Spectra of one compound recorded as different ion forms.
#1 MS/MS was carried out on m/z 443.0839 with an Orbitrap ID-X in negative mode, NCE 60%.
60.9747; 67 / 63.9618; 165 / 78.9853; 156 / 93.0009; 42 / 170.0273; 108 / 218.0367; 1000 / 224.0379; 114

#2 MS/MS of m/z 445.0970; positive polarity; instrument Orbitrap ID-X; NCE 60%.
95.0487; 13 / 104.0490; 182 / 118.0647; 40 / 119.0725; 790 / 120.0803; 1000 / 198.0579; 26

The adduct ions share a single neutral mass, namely 444.0912 from 443.0839 as [M-H]-, 444.0897 from 445.0970 as [M+H]+.
1. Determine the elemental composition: C22H21ClN2O4S
2. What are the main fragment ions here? from the [M-H]- precursor, 224.0379 C10H10NO3S-; 218.0367 C12H9ClNO-; 170.0273 C7H8NO2S-; 78.9853 CH3O2S-; 63.9618 O2S-
3. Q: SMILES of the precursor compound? O=C(Nc1cc(Cl)ccc1Oc1ccccc1)C(C)N(c1ccccc1)S(C)(=O)=O
